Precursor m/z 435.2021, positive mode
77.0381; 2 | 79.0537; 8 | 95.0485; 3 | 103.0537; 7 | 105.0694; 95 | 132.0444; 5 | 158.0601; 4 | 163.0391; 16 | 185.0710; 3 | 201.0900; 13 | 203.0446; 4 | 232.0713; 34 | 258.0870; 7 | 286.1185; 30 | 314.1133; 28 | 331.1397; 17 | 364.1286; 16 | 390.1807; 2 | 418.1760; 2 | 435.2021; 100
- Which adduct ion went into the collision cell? [M+H]+
- Which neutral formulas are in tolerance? C19H27ClN8O2 (+0.6 ppm), C24H26N4O4 (-1.3 ppm), C14H30ClF3N8S (-1.5 ppm), C18H32Cl2N6O2 (-3.6 ppm), C20H33F2N2O2PS (-4.6 ppm); 77 CHNOPSFCl formulas within 5 ppm
- Write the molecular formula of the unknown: C24H26N4O4
- Can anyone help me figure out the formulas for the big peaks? 331.1397 C16H19N4O4+, 314.1133 C16H16N3O4+, 286.1185 C15H16N3O3+, 232.0713 C11H10N3O3+, 105.0694 C8H9+
- Which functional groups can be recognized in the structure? ester, amide, methoxy, benzene ring, piperidine, pyrimidine
- Top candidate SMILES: COC(=O)c1ccc2c(=O)n(CCc3ccccc3)c(N3CCC(C(N)=O)CC3)nc2c1
- Chemical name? METHYL 2-(4-CARBAMOYLPIPERIDIN-1-YL)-4-OXO-3-(2-PHENYLETHYL)-3,4-DIHYDROQUINAZOLINE-7-CARBOXYLATE
- MS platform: Orbitrap ID-X
- CE: NCE 20/45/60 merged
